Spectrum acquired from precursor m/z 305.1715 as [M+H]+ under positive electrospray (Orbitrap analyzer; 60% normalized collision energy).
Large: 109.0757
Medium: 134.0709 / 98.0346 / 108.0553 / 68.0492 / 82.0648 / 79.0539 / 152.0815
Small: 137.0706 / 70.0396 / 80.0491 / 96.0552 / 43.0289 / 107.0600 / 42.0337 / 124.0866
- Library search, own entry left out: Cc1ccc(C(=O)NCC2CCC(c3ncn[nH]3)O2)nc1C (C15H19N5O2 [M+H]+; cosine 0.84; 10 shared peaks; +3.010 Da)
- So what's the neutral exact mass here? 304.1648
- Candidate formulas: C14H28N2OS2 (-0.3 ppm), C9H21ClN10 (+1.0 ppm), C14H20N6O2 (-1.8 ppm), C9H20F4N6O (+2.5 ppm), C9H23F3N6S (-4.9 ppm); 11 CHNOPSFCl formulas within 5 ppm
- Which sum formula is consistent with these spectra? C14H20N6O2
- What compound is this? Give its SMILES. Cc1cc(C)n(CC(=O)NCC2CCC(c3ncn[nH]3)O2)n1
